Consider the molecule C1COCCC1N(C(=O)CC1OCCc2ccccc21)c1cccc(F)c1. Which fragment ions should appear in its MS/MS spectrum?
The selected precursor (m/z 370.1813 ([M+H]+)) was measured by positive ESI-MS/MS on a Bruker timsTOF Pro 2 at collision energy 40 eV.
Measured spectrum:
strong (>30%): 133.065
medium (5-30%): 105.070 [C8H9+]
weak (<5%): 115.055 [C9H7+]
CCS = 184.3
